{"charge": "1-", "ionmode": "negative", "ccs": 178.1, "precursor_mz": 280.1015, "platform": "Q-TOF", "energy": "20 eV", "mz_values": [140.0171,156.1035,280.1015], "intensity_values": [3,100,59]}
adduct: [M-H]-
formula: C14H19NO3S
fragments: 156.1035 C8H14NO2-; 140.0171 C6H6NOS-
smiles: O=C(Cc1ccsc1)NCC1(C(=O)O)CCCCC1
